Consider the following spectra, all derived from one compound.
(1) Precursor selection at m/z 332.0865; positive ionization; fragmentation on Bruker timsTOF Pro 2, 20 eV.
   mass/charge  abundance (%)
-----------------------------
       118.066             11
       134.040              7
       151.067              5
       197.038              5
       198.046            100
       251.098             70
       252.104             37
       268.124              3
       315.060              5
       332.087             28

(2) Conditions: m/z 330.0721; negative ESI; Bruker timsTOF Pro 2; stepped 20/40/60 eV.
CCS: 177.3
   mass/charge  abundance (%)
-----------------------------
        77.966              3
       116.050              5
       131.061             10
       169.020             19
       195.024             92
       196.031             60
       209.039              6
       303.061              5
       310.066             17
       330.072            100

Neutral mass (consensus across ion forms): 331.0792 from 332.0865 as [M+H]+; 331.0794 from 330.0721 as [M-H]-
Formula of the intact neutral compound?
C16H14FN3O2S
Peak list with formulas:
from the [M+H]+ precursor, 315.060 C16H12FN2O2S+, 251.098 C16H12FN2+, 151.067 C8H8FN2+, 134.040 C8H5FN+, 118.066 C8H8N+
Candidate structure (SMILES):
N#Cc1cc(F)ccc1CN1CCc2ccc(S(N)(=O)=O)cc21
